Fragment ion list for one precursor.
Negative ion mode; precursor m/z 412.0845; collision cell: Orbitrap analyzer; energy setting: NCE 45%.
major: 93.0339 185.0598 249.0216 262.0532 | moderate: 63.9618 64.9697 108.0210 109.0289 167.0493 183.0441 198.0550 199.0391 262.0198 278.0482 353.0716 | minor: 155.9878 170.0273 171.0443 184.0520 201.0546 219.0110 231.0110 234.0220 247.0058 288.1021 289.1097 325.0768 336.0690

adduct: [M-H]-
formula: C21H19NO6S
rdbe: 13
groups: carboxylic acid; methoxy; sulfonamide; benzene ring
smiles: COc1ccccc1Oc1ccc(S(=O)(=O)NCc2ccc(C(=O)O)cc2)cc1
